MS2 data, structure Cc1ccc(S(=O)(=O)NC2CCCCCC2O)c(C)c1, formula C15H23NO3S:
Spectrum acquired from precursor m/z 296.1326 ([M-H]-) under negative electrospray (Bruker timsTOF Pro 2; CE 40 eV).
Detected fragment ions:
- Tall, >30%: 184.044
- Medium, 5-30%: 105.071 120.081 169.033
- Short, <5%: 78.974 79.981 296.133
CCS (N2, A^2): 170.4
